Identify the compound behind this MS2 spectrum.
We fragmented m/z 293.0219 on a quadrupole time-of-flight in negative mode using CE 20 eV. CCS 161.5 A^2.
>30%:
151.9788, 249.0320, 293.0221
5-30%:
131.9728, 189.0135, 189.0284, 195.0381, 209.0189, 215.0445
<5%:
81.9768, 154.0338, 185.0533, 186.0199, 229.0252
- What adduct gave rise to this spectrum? [M-H]-
- Neutral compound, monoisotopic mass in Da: 294.0286
- Best-matching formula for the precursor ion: C10H8F3N2O3S-
- Interpreted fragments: 249.0320 C9H8F3N2OS-, 229.0252 C9H7F2N2OS-, 209.0189 C9H6FN2OS-, 151.9788 C4HF3NS-, 131.9728 C4F2NS-
- What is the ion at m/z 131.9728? C4F2NS-
- What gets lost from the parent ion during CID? CO2 (carbon dioxide) to 249.0320
- Give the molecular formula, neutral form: C10H9F3N2O3S
- How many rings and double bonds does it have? 6
- Anyone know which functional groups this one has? carboxylic acid; amide; thiazole; trifluoromethyl
- SMILES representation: O=C(O)C1(C(=O)NCc2nc(C(F)(F)F)cs2)CC1
